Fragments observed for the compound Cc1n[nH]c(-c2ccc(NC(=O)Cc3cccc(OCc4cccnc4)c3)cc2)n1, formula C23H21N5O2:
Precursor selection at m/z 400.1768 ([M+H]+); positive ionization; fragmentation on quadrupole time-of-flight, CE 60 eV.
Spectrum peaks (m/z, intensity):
m/z,Intensität,Zuordnung
175.0980,100,C9H11N4+
93.0582,81,C6H7N+
92.0504,50,C6H6N+
174.0901,34,
134.0715,29,
119.0603,19,
197.0847,12,
133.0643,11,C9H9O+
107.0611,11,
170.0967,10,C12H12N+
196.0767,9,C13H10NO+
107.0500,9,C7H7O+
117.0452,9,
180.0805,9,C13H10N+
154.0658,6,C11H8N+
106.0522,6,
Ion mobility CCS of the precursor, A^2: 191.3
